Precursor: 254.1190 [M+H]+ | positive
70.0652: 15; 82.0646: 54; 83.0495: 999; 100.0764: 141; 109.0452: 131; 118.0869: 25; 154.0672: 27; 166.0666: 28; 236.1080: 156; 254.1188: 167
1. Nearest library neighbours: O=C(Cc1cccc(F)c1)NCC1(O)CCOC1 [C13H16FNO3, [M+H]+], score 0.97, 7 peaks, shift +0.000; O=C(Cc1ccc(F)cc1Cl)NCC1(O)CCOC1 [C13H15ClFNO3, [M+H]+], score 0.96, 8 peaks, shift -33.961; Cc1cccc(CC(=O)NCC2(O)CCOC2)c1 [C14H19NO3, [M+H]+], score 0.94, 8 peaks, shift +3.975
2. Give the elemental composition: C13H16FNO3
3. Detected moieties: amide; alcohol; benzene ring; aryl fluoride
4. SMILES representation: O=C(Cc1ccccc1F)NCC1(O)CCOC1
5. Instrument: Bruker timsTOF Pro 2
6. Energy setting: 20 eV
7. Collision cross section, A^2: 153.9
